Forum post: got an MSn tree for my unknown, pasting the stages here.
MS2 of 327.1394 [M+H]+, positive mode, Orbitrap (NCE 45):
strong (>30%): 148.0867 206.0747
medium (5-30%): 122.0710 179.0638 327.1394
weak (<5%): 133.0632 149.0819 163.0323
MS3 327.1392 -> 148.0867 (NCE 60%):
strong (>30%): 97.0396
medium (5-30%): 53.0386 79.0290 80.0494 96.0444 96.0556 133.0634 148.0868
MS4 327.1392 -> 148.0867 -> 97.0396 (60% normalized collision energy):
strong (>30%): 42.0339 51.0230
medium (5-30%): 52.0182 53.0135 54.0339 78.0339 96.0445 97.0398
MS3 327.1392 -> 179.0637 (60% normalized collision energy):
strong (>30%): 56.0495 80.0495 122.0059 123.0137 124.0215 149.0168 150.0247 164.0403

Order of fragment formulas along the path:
C16H19N6S+ -(C8H9N3S)-> C8H10N3+
formula: C16H18N6S
smiles: CCc1nc(N2CCN(c3ncccn3)CC2)c2ccsc2n1
